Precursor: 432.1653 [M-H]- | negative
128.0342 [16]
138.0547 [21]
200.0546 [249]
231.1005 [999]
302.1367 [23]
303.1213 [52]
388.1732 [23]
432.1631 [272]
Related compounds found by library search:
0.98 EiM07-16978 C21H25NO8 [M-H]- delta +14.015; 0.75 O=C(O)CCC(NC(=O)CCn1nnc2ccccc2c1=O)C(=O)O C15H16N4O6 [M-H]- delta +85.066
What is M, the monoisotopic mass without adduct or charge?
433.1737
Predicted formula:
C22H27NO8
Annotate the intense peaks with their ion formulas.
231.1005 C14H15O3-, 200.0546 C8H10NO5-
Q: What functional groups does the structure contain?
carboxylic acid; amide; benzene ring
Molecule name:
EiM07-16994
Annotation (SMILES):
CCCCc1cc(=O)oc2c(C)c(OC(C)C(=O)NC(CCC(=O)O)C(=O)O)ccc12
MS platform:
Orbitrap ID-X
CE:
20% (normalized)
